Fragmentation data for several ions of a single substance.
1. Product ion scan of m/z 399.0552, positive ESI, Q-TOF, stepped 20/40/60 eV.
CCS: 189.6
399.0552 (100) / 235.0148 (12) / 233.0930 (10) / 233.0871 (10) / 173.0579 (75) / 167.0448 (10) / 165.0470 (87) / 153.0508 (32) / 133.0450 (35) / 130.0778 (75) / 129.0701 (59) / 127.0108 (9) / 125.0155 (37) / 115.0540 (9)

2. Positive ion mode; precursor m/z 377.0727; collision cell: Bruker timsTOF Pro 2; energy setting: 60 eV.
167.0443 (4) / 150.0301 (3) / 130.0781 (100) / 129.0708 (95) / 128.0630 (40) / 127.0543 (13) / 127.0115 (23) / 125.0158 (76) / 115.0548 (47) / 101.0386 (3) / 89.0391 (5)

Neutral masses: 376.0660 from 399.0552 as [M+Na]+, 376.0654 from 377.0727 as [M+H]+.
Which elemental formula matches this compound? C18H17ClN2O3S. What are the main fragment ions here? from the [M+H]+ precursor, 130.0781 C10H10+; 129.0708 C10H9+; 128.0630 C10H8+; 125.0158 C7H6Cl+; 115.0548 C9H7+. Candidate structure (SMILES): O=S(=O)(Cc1noc2ccccc12)NC(c1ccc(Cl)cc1)C1CC1.
